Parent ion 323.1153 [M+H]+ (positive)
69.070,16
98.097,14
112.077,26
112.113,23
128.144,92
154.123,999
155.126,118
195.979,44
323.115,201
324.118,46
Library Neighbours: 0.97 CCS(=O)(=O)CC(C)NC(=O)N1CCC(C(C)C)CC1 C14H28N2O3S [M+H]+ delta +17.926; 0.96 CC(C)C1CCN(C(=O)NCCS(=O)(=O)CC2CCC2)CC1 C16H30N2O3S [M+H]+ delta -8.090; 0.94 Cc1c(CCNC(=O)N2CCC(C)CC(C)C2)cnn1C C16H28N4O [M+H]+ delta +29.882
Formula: C12H17F3N4OS
Groups: urea; piperidine; trifluoromethyl
Smiles: c1(NC(=O)N2CCC(C(C)C)CC2)nnc(C(F)(F)F)s1
Instrument: Bruker timsTOF Pro 2
Collision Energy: 20 eV
Ccs: 173.6
